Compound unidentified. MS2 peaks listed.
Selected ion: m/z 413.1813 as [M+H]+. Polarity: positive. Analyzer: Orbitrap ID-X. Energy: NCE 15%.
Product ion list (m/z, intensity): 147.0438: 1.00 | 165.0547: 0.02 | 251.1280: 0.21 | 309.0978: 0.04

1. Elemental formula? C20H28O9
2. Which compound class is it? Lipids and lipid-like molecules > Fatty Acyls > Fatty acyl glycosides
3. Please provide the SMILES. CC(CC(C)OC1OC(CO)C(O)C(O)C1O)OC(=O)C=Cc1ccc(O)cc1
4. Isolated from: Vaccinium myrtillus
